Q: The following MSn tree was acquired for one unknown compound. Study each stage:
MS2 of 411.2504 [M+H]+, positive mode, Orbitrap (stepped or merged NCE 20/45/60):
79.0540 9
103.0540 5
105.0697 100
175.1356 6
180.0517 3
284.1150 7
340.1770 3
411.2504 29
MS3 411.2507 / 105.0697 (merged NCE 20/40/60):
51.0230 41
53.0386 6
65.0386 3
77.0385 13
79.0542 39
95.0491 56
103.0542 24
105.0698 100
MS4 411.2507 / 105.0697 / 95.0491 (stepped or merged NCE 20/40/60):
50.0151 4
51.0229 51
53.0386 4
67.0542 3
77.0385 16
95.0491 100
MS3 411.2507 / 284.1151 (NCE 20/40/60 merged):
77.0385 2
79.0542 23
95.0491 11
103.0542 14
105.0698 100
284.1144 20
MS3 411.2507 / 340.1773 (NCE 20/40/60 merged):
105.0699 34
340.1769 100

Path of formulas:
C22H31N6O2+, minus C14H22N6O2 gives C8H9+
C22H31N6O2+, minus C8H17N gives C14H14N5O2+
C22H31N6O2+, minus C4H9N gives C18H22N5O2+
formula	C22H30N6O2
smiles	CCCCOc1nc(N)c2c(n1)N(Cc1cccc(CN3CCCC3)c1)CC(=O)N2
name	Vesatolimod
